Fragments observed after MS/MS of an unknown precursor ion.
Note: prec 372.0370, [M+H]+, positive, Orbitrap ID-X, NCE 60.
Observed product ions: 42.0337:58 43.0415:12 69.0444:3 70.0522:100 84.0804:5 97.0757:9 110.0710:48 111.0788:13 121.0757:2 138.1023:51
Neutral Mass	371.0303
Precursor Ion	C14H19BrN3O2S+
Fragments	138.1023 C7H12N3+, 111.0788 C5H9N3+, 110.0710 C5H8N3+, 97.0757 C5H9N2+
Formula	C14H18BrN3O2S
Rdbe	7
Groups	aniline nitrogen, sulfonamide, benzene ring, pyrazole, aryl bromide
Smiles	O=S(=O)(Nc1c(C)nn(C(C)C)c1C)c1ccc(Br)cc1
